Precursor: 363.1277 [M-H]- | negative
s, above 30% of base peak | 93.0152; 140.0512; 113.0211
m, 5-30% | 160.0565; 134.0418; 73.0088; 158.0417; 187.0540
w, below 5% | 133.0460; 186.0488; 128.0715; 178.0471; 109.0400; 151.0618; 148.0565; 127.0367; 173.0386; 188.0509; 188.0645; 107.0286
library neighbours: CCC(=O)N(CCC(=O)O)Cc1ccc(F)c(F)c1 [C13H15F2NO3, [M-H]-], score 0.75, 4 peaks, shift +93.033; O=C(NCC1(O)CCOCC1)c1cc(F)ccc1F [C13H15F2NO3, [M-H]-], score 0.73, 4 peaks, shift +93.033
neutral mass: 364.1347
candidate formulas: C17H18F2N4O3 (+0.8 ppm), C16H22F2O7 (+4.4 ppm), C20H25FOS2 (+5.2 ppm); 100 CHNOPSFCl formulas within 10 ppm
formula: C17H18F2N4O3
fragments: 128.0715 C6H10NO2-, 113.0211 C6H3F2-, 73.0088 C6H-
rdbe: 10
groups: carboxylic acid; amide; benzene ring; piperidine; aryl fluoride
smiles: n1(Cc2ccc(F)cc2F)nnc(C(=O)N2CCCC(C(=O)O)C2)c1C
instrument: Bruker timsTOF Pro 2
collision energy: 60 eV
ccs: 178.5
